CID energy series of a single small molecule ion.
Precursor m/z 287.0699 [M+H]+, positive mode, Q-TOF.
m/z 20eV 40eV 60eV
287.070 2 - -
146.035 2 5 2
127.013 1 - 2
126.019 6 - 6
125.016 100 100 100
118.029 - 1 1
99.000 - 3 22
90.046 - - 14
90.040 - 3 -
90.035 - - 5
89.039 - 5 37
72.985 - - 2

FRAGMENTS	125.016 C7H6Cl+; 89.039 C7H5+
FORMULA	C14H11ClN4O
SMILES	O=C(NCc1ccc(Cl)cc1)c1cccc2nn[nH]c12
